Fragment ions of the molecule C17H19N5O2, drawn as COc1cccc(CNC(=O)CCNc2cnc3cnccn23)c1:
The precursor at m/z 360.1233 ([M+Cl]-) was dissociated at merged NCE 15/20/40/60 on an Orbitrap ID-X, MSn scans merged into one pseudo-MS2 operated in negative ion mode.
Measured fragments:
57.0093(9)
91.0553(16)
120.0455(12)
149.0719(92)
163.0639(7)
175.0512(10)
178.0874(55)
207.0295(30)
302.0690(17)
324.1458(21)
360.1222(100)
